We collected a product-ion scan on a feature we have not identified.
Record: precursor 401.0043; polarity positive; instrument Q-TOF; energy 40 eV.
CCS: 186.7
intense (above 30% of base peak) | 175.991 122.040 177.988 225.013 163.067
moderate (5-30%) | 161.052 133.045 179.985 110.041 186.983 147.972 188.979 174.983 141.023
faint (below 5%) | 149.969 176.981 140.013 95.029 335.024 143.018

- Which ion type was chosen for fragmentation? [M+H]+
- Anyone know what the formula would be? C15H11Cl2FN4O2S
- Proposed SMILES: Cc1nc(NS(=O)(=O)c2cnn(-c3ccccc3F)c2)c(Cl)cc1Cl
- Give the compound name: N-(3,5-dichloro-6-methylpyridin-2-yl)-1-(2-fluorophenyl)-1H-pyrazole-4-sulfonamide
